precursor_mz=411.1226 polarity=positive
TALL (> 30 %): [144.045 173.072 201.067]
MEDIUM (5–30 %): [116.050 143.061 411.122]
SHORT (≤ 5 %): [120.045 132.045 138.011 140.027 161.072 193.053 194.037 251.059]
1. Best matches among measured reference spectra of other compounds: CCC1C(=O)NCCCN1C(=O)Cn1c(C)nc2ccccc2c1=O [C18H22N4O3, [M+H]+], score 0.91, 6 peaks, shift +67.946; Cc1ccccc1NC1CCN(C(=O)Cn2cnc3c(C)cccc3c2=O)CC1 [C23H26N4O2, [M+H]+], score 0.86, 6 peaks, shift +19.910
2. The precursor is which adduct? [M+H]+
3. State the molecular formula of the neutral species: C21H19ClN4O3
4. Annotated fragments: 201.067 C11H9N2O2+; 173.072 C10H9N2O+; 144.045 C9H6NO+
5. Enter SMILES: Cc1nc2ccccc2c(=O)n1CC(=O)NC1CCN(c2ccc(Cl)cc2)C1=O
6. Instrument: Bruker timsTOF Pro 2
7. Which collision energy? 20/40/60 eV combined
8. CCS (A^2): 197.1
